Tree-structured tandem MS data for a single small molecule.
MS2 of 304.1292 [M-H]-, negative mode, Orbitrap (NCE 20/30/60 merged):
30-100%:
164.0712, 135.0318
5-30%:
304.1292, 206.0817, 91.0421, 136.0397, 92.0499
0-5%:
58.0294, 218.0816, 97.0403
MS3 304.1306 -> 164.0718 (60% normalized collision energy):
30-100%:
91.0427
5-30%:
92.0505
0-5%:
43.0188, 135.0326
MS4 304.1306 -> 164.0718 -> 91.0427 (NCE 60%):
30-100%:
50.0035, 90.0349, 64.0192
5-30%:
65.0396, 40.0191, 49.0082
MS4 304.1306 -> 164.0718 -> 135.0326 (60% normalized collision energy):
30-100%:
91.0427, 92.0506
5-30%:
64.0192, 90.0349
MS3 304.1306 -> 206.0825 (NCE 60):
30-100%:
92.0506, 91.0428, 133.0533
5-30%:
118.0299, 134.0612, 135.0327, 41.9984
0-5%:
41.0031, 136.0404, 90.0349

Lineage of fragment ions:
C15H18N3O4- -(C6H8N2O2)-> C9H10NO2- -(C3H5O2)-> C6H5N-
C15H18N3O4- -(C6H8N2O2)-> C9H10NO2- -(C2H5)-> C7H5NO2-
C15H18N3O4- -(C4H6N2O)-> C11H12NO3-
Q: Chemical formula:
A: C15H19N3O4
Q: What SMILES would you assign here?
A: CCOC(=O)c1ccccc1NC(=O)CC1NCCNC1=O
Q: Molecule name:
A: Ethyl 2-[[2-(3-oxopiperazin-2-yl)acetyl]amino]benzoate
